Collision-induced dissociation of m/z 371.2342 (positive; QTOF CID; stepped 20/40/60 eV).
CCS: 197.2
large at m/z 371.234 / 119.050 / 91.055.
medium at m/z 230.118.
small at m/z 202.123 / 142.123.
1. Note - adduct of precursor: [M+H]+
2. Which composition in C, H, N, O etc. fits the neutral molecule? C22H30N2O3
3. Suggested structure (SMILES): Cc1ccc(C(=O)N2CCCC(C(=O)N3CCC(C4CCOC4)C3)C2)cc1
